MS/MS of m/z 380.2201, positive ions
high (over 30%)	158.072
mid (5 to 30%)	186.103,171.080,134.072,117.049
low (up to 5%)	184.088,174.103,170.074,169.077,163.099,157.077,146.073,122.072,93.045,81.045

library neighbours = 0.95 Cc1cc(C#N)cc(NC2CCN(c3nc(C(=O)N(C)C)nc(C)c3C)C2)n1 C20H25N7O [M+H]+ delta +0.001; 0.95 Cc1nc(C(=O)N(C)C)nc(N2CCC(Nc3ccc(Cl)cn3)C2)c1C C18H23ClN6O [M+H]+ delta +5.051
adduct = [M+H]+
candidate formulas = C20H25N7O (+2.0 ppm), C12H29F4N7S (-3.4 ppm), C12H29N9O3S (+3.7 ppm), C16H31ClFN5O2 (-5.8 ppm), C17H29N7OS (-6.9 ppm); 42 CHNOPSFCl formulas within 10 ppm
formula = C20H25N7O
smiles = Cc1cc(NC2CCN(c3nc(C(=O)N(C)C)nc(C)c3C)C2)ncc1C#N
instrument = Bruker timsTOF Pro 2
collision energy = 60 eV
ccs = 196.5
